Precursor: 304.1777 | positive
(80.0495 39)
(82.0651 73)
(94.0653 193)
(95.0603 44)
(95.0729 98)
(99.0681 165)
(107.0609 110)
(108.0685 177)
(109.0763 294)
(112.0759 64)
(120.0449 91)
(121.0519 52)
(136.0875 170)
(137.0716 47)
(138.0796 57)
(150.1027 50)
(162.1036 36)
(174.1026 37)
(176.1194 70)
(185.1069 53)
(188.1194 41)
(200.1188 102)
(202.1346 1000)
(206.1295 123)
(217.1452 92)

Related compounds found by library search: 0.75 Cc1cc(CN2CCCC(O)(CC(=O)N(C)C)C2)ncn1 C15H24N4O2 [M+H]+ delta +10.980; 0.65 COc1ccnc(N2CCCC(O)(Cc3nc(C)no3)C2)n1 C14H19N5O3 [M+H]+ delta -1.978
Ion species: [M+H]+
Formulas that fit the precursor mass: C15H21N5O2 (+3.0 ppm), C12H25ClF3N3 (+5.0 ppm), C10H19F2N9 (-9.0 ppm), C12H22F5N3 (-9.8 ppm); 15 CHNOPSFCl formulas within 10 ppm
Predicted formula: C15H21N5O2
Major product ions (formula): 202.1346 C12H16N3+, 109.0763 C6H9N2+, 94.0653 C6H8N+
Common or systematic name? 3-[(3-methyl-1,2,4-oxadiazol-5-yl)methyl]-1-[(5-methylpyrimidin-2-yl)methyl]piperidin-3-ol
Structure, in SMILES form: Cc1cnc(CN2CCCC(O)(Cc3nc(C)no3)C2)nc1
MS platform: Bruker timsTOF Pro 2
Which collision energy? 40 eV
Collision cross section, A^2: 171.7
